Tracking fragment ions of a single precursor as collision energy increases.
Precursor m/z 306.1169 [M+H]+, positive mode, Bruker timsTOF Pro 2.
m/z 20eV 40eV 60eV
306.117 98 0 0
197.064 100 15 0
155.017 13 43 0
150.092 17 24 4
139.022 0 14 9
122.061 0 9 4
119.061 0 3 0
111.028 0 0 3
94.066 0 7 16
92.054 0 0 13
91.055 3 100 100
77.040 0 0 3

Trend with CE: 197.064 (C10H13O2S+) dominant early, 91.055 (C7H7+) dominant late.
What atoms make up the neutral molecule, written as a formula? C16H19NO3S
Which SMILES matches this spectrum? Cc1ccc(S(=O)(=O)CCCn2ccc(C)cc2=O)cc1
